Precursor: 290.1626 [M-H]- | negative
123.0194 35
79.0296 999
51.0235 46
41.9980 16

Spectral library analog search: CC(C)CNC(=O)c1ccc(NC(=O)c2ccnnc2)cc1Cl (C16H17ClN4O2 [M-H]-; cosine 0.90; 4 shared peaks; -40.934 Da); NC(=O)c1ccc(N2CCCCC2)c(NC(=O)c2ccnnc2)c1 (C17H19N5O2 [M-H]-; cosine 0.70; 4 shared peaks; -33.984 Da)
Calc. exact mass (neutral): 291.1695
MolecularFormula: C14H21N5O2
Resolved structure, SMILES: O=C(NC1CCN(CC(=O)N(C)C)CC1)c1ccnnc1
Instrument: Orbitrap ID-X
Collision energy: NCE 60%
